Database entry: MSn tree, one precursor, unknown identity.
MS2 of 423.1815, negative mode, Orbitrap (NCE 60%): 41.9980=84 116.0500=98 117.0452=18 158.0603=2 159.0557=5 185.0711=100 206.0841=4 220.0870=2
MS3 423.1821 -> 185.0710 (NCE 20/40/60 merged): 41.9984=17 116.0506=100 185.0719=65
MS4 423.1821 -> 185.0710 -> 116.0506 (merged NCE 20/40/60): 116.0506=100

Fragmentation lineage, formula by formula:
C26H23N4O2- -(C15H14N2O)-> C11H9N2O- -(C3H3NO)-> C8H6N-
1. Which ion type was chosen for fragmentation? [M-H]-
2. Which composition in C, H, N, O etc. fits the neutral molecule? C26H24N4O2
3. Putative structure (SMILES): c1(C(=O)NC(c2ccccc2)c2nc3ccccc3[nH]2)cc2ccccc2n1CCOC
